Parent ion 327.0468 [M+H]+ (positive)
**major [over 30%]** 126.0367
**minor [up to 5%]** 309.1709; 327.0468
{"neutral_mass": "326.0395", "formula": "C13H14N2O4S2", "fragments": "126.0367 C6H8NS+", "smiles": "CC(C)(NS(=O)(=O)c1cccc(C(=O)O)c1)c1nccs1", "instrument": "Orbitrap ID-X", "collision_energy": "15% (normalized)"}
